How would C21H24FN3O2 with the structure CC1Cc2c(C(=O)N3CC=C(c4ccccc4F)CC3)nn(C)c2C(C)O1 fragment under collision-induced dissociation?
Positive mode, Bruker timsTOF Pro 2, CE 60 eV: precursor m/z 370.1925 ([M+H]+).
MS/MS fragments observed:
109.046: 2 C7H6F+, 146.053: 19 C10H7F+, 149.072: 100, 193.098: 40 C10H13N2O2+
CCS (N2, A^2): 192.9
